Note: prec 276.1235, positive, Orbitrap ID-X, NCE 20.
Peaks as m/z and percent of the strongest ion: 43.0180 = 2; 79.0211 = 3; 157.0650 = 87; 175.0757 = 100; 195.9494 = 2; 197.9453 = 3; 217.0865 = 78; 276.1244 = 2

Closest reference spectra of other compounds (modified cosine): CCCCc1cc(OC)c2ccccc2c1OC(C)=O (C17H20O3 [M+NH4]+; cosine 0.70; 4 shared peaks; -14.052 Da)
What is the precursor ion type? [M+NH4]+
Neutral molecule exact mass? 258.0892
Formula: C15H14O4
Class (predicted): Benzenoids / Naphthalenes
What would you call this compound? Acetomenaphthone
Predicted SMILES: CC(=O)Oc1cc(C)c(OC(C)=O)c2ccccc12
